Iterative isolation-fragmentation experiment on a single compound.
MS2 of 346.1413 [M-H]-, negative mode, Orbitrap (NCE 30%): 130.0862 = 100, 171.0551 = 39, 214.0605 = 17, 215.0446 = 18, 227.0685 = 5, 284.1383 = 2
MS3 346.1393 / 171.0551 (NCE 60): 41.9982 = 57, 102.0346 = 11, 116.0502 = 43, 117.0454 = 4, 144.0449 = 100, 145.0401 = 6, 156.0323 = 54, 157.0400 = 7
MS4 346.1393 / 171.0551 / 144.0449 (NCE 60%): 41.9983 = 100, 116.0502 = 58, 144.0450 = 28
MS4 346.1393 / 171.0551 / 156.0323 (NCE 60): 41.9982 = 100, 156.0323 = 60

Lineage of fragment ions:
C17H20N3O5-, minus C7H13NO4 gives C10H7N2O-, minus CHN gives C9H6NO-
C17H20N3O5-, minus C7H13NO4 gives C10H7N2O-, minus CH3 gives C9H4N2O-
{"formula": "C17H21N3O5", "class": "Organic acids and derivatives > Carboxylic acids and derivatives", "smiles": "CCC(C)C(NC(=O)C(C)n1c(=O)[nH]c2ccccc2c1=O)C(=O)O", "name": "EiM07-17663"}
